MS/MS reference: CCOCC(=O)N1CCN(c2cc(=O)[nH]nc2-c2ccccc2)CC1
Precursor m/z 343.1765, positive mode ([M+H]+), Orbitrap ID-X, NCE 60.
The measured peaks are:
           Ion m/z Relative intensity              label
--------------------------------------------------------
           44.0492               0.25             C2H6N+
           56.0492               0.26             C3H6N+
           58.0648               0.47             C3H8N+
           59.0488               0.90             C3H7O+
           70.0647               0.51             C4H8N+
           72.0804               0.56            C4H10N+
           82.0646               0.23             C5H8N+
           98.0834               0.31           C5H10N2+
          121.0280               1.00
          199.0736               0.57          C11H9N3O+
          212.0815               0.26         C12H10N3O+
          214.0971               0.78         C12H12N3O+
          226.0979               0.22         C13H12N3O+
          257.1392               0.77         C14H17N4O+
